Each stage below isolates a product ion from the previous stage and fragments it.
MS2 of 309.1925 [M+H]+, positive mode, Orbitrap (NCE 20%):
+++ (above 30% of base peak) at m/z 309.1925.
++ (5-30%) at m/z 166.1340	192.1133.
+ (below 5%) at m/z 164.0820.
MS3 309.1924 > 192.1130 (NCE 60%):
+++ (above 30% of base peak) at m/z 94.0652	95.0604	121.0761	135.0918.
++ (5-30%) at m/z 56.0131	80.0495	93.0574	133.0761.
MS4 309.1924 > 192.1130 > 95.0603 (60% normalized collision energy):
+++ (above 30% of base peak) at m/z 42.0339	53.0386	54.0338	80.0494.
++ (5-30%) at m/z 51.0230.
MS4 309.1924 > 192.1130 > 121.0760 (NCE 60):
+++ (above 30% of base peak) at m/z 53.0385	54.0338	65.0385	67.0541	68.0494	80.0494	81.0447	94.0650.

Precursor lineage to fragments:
C15H25N4O3+ -(C5H11NO2)-> C10H14N3O+ -(C5H7NO)-> C5H7N2+
C15H25N4O3+ -(C5H11NO2)-> C10H14N3O+ -(C3H5NO)-> C7H9N2+
Formula	C15H24N4O3
Smiles	O1CCOC(CNC(=O)N2CCC(c3cncn3C)CC2)C1
